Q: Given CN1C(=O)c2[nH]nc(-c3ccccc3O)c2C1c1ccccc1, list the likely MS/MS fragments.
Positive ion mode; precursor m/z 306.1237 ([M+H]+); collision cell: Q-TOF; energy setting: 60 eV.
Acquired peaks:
77.0399 ... 845 = C6H5+
103.0550 ... 516 = C8H7+
128.0504 ... 390 = C9H6N+
130.0658 ... 379 = C9H8N+
176.0629 ... 475
177.0690 ... 467
202.0770 ... 999
203.0759 ... 879
204.0811 ... 747
247.0873 ... 538 = C16H11N2O+
